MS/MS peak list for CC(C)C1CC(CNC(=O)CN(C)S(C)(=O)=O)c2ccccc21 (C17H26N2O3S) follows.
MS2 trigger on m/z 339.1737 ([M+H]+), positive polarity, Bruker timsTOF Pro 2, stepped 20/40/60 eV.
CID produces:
ions <- data.frame(mass_to_charge = c(91.055, 115.055, 117.070, 122.028, 124.023, 129.070, 131.086, 167.049, 173.133, 243.186, 261.197, 339.175),
  y = c(18, 16, 100, 43, 2, 5, 30, 5, 19, 2, 3, 44),
  label = c("C7H7+", "C9H7+", "C9H9+", "C3H8NO2S+", NA, "C10H9+", "C10H11+", "C12H7O+", "C13H17+", "C16H23N2+", "C16H25N2O+", "C17H27N2O3S+"))
